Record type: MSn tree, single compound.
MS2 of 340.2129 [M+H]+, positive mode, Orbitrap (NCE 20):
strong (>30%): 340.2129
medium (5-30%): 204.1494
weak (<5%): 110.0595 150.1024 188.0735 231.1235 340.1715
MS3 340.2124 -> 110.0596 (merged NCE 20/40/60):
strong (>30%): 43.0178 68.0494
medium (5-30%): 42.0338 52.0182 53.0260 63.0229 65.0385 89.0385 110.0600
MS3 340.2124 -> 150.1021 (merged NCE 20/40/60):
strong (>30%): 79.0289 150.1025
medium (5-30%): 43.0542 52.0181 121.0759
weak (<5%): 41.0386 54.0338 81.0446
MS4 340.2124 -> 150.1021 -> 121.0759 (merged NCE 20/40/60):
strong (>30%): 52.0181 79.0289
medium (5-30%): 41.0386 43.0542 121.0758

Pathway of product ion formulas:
C19H26N5O+ -(C11H14N2O)-> C8H12N3+ -(CH3N)-> C7H9N2+
- Suggest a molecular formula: C19H25N5O
- Elucidated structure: CC(C)c1nccc(N2CCC(COc3ccc(C4CC4)nn3)C2)n1
